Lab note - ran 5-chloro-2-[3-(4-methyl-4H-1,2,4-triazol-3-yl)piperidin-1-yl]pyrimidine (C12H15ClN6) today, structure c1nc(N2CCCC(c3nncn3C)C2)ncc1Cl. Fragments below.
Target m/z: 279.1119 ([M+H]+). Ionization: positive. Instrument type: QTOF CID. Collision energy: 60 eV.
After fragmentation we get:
peak_mz, intensity, Annotation
93.045, 163, C5H5N2+
94.052, 173, C5H6N2+
97.064, 225, C4H7N3+
102.011, 167, 
107.061, 214, C6H7N2+
108.068, 150, C6H8N2+
110.071, 436, C5H8N3+
112.990, 542, C4H2ClN2+
114.011, 338, 
115.006, 361, C4H4ClN2+
121.064, 251, C6H7N3+
129.022, 543, 
130.017, 439, C4H5ClN3+
134.071, 734, C7H8N3+
135.079, 354, C7H9N3+
136.087, 331, C7H10N3+
142.017, 187, C5H5ClN3+
150.103, 408, C8H12N3+
156.033, 1000, C6H7ClN3+
168.033, 149, C7H7ClN3+
